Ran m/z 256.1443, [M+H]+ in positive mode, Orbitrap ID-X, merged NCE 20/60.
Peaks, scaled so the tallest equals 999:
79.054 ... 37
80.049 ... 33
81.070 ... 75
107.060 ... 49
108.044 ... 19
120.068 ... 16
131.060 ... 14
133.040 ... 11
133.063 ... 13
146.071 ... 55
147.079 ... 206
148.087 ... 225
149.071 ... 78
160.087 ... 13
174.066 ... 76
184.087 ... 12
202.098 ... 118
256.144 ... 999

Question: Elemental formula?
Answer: C15H17N3O
Question: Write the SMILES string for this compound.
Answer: Cc1nc2ccc(NC(=O)C3CC4CC4C3)cc2[nH]1
